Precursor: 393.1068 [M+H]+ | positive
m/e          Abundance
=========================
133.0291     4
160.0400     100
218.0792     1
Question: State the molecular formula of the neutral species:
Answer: C19H15F3N2O4
Question: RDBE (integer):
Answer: 12
Question: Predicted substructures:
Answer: amide, imide, methoxy, benzene ring, trifluoromethyl
Question: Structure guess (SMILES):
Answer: COc1ccc(N(CC(F)(F)F)C(=O)CN2C(=O)c3ccccc3C2=O)cc1
Question: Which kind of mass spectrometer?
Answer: Bruker timsTOF Pro 2
Question: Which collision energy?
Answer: 40 eV
Question: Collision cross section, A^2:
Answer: 181.7
